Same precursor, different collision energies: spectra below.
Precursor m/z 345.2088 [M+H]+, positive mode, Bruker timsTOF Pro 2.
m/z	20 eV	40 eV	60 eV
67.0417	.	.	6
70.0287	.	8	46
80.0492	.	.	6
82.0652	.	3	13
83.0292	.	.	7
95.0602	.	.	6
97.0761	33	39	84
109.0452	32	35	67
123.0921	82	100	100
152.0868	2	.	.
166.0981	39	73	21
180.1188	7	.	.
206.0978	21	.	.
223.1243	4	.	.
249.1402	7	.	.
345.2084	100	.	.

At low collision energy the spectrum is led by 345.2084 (C19H26FN4O+); at high energy, 123.0921 (C7H11N2+) takes over.
Fragments	206.0978 C12H13FNO+; 166.0981 C8H12N3O+; 123.0921 C7H11N2+; 109.0452 C7H6F+; 97.0761 C5H9N2+; 82.0652 C5H8N+; 70.0287 C3H4NO+
Formula	C19H25FN4O
Smiles	Cc1nn(C)cc1C(C)NC(=O)N(Cc1ccc(F)cc1)CC1CC1
